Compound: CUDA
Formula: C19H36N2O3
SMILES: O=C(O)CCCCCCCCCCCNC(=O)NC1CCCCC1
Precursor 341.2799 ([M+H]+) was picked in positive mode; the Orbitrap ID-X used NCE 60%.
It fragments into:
strong (>30%): 55.0541 [C4H7+] 83.0853 [C6H11+] 198.1855 [C12H24NO+] 69.0696 [C5H9+]
medium (5-30%): 97.1009 [C7H13+] 57.0697 [C4H9+] 100.1118 [C6H14N+] 81.0696 [C6H9+] 95.0853 [C7H11+] 93.0696 [C7H9+] 67.0540 [C5H7+] 79.0539 [C6H7+] 121.1011 [C9H13+] 55.0177 [C3H3O+] 107.0853 [C8H11+] 41.0385 [C3H5+] 97.0645 [C6H9O+]
weak (<5%): 43.0541 [C3H7+] 126.0913 [C7H12NO+] 71.0852 [C5H11+]
